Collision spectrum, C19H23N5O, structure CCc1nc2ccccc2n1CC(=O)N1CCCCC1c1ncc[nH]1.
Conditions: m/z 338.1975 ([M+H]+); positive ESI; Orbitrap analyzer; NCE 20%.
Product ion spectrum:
<peaks>
69.0447=0.05
84.0807=0.16
147.0916=0.14
152.1181=1.00
187.0866=0.80
192.1131=0.22
338.1970=0.89
</peaks>
